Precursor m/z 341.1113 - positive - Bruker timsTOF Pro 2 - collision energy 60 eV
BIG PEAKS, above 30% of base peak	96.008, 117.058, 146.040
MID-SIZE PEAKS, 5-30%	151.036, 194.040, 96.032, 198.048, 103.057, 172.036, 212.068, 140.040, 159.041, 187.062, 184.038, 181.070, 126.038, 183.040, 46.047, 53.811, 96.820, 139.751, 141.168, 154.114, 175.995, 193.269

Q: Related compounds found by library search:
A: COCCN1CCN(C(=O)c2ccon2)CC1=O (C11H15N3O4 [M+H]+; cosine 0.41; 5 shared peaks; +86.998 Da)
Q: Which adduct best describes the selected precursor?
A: [M+H]+
Q: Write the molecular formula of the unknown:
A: C16H15F3N2O3
Q: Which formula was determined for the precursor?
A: C16H16F3N2O3+
Q: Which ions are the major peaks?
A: 212.068 C11H9F3N+, 184.038 C9H5F3N+, 172.036 C8H5F3N+, 159.041 C8H6F3+, 96.032 C4H4N2O+, 96.008 C4H2NO2+
Q: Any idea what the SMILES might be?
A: CC1COC(c2cccc(C(F)(F)F)c2)CN1C(=O)c1ccon1
